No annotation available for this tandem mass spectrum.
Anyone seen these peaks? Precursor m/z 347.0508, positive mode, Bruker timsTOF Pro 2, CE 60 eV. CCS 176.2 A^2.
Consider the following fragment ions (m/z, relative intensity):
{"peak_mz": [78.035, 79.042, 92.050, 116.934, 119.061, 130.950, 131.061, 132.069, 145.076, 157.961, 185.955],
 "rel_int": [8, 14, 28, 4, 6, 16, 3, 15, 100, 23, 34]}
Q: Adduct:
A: [M+H]+
Q: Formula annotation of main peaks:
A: 185.955 C6H5BrNO+; 145.076 C9H9N2+; 92.050 C6H6N+
Q: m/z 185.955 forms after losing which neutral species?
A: C9H11N3
Q: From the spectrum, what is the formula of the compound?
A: C15H15BrN4O
Q: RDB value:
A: 10
Q: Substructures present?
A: amide, benzene ring, imidazole, aryl bromide
Q: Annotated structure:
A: Cn1cc(Br)cc1C(=O)NCCc1nc2ccccc2[nH]1
